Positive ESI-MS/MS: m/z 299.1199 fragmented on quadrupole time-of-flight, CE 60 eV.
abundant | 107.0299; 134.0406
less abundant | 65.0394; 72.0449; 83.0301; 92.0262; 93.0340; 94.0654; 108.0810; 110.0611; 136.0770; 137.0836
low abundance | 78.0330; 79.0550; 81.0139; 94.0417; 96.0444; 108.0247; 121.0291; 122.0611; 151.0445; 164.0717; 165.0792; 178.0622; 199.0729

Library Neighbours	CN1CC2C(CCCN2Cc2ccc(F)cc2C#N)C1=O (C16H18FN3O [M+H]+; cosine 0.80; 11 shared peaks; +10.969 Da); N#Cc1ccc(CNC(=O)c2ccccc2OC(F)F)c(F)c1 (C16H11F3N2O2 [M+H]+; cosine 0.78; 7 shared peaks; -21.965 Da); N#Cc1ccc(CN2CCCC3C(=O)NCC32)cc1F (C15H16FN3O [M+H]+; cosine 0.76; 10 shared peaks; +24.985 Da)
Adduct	[M+H]+
Formula	C17H15FN2O2
Fragments	137.0836 C8H11NO+; 134.0406 C8H5FN+; 108.0810 C7H10N+; 107.0299 C7H4F+; 93.0340 C6H5O+; 92.0262 C6H4O+; 72.0449 C3H6NO+
Smiles	CN(C)C(=O)c1ccc(OCc2ccc(F)cc2C#N)cc1
Name	4-[(2-cyano-4-fluorophenyl)methoxy]-N,N-dimethylbenzamide
